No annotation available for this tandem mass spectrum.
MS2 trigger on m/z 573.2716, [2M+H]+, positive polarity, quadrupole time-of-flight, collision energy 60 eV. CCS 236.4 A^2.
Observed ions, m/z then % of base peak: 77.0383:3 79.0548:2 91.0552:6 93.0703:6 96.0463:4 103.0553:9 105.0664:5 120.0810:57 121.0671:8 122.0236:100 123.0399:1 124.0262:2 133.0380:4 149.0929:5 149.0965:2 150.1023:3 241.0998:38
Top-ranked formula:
C16H18N2O3
Any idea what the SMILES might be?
c1nc(O)ccc1C(=O)NCc1ccc(COCC)cc1
